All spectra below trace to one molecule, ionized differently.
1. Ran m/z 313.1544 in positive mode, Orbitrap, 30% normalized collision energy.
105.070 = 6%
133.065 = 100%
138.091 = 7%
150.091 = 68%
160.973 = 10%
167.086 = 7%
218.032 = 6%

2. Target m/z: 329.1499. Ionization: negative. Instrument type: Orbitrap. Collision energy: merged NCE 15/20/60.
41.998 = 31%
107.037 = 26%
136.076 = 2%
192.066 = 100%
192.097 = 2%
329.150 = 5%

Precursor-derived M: 330.1577 from 313.1544 as [M+H-H2O]+, 330.1572 from 329.1499 as [M-H]-.
Give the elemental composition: C18H22N2O4. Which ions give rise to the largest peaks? from the [M-H]- precursor, 192.066 C10H10NO3-, 107.037 C6H5NO-, 41.998 CNO-. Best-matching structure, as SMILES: CCOc1ccc(NC(=O)NCC2(O)CCCc3occc32)cc1.
